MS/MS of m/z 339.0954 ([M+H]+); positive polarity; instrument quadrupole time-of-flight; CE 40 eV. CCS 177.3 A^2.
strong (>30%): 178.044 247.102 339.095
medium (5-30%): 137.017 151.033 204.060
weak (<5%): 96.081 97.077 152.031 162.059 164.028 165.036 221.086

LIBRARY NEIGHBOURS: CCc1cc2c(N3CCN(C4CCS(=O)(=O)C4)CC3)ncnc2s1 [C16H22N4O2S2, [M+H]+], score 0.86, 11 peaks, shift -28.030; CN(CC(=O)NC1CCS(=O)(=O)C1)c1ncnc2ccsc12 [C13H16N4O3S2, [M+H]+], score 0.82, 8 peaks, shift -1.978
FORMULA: C14H18N4O2S2
SMILES: O=S1(=O)CCC(N2CCN(c3ncnc4ccsc34)CC2)C1
